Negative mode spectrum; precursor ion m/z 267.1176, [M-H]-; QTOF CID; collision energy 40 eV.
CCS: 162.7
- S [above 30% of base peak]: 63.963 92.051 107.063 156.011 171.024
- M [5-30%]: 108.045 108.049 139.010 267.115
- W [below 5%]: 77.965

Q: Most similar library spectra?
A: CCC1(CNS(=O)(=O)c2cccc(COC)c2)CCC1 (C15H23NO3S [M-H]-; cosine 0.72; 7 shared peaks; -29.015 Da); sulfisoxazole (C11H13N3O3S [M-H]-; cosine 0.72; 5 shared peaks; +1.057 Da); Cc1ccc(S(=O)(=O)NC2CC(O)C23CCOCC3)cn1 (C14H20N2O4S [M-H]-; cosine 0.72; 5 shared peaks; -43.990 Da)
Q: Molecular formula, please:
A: C13H20N2O2S
Q: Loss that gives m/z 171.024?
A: C7H12
Q: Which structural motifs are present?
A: sulfonamide, pyridine
Q: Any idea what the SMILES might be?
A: CCC1CCCC1NS(=O)(=O)c1ccc(C)nc1
